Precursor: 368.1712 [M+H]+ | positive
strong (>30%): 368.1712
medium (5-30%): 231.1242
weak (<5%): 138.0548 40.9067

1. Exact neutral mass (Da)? 367.1644
2. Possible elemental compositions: C19H29NO2S2 (-0.1 ppm), C15H25F3N3O2P (+0.7 ppm), C19H21N5O3 (-1.4 ppm); 28 CHNOPSFCl formulas within 5 ppm
3. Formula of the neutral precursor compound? C19H21N5O3
4. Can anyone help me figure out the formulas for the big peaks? 231.1242 C12H15N4O+, 138.0548 C7H8NO2+
5. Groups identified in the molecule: amide, pyridine, piperidine
6. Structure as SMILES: C(C(=O)N1CCC(c2nc(-c3ccccn3)no2)CC1)c1c(C)noc1C
7. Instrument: Orbitrap ID-X
8. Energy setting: NCE 20
